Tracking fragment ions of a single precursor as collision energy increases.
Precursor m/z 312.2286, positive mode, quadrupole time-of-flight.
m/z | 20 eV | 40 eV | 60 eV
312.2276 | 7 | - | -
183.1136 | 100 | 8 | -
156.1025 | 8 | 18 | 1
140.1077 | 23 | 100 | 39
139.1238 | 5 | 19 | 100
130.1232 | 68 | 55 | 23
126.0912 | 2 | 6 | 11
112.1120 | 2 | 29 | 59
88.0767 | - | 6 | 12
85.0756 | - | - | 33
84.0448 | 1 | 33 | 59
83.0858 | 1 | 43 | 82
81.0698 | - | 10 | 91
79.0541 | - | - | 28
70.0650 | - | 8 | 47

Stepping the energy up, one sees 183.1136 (C9H15N2O2+) lose its lead to 139.1238 (C8H15N2+).
{"adduct": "[M+H]+", "fragments": "183.1136 C9H15N2O2+, 156.1025 C8H14NO2+, 140.1077 C8H14NO+, 139.1238 C8H15N2+, 130.1232 C7H16NO+, 126.0912 C7H12NO+, 112.1120 C7H14N+, 88.0767 C4H10NO+", "formula": "C16H29N3O3", "smiles": "CCC1CN(C(=O)NC2CCC(C(=O)NC)CC2)CC(C)O1", "name": "2-ethyl-6-methyl-N-[4-(methylcarbamoyl)cyclohexyl]morpholine-4-carboxamide"}
